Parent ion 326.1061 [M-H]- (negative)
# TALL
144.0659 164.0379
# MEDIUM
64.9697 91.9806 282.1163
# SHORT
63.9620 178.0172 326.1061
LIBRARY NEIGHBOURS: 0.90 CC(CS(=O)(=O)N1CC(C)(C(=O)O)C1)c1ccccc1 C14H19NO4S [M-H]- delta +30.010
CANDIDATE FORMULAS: C15H21NO5S (-2.0 ppm), C15H18FNO6 (+4.8 ppm), C15H19ClFN3O2 (-4.9 ppm); 22 CHNOPSFCl formulas within 5 ppm
FORMULA: C15H21NO5S
PRECURSOR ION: C15H20NO5S-
FRAGMENTS: 282.1163 C14H20NO3S-, 164.0379 C5H10NO3S-, 144.0659 C6H10NO3-, 91.9806 CH2NO2S-, 64.9697 HO2S-, 63.9620 O2S-
GROUPS: carboxylic acid, methoxy, sulfonamide, benzene ring, pyrrolidine
SMILES: COC1(C(=O)O)CCN(S(=O)(=O)Cc2c(C)cccc2C)C1
INSTRUMENT: Orbitrap ID-X
COLLISION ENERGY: 30% (normalized)
